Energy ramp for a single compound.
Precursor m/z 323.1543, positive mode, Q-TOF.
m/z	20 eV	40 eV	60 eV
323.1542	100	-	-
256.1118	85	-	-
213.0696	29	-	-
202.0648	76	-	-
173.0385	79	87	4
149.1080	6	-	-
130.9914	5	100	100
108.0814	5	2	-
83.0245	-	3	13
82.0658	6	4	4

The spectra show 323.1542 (C15H23N4O2S+) as the strongest signal at low energy, with 130.9914 (C3H3N2O2S+) taking its place at high energy.
Adduct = [M+H]+
Fragments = 256.1118 C11H18N3O2S+, 213.0696 C9H13N2O2S+, 130.9914 C3H3N2O2S+
Formula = C15H22N4O2S
Smiles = CC(C)n1cc(S(=O)(=O)N2CCC(n3cccc3)CC2)cn1
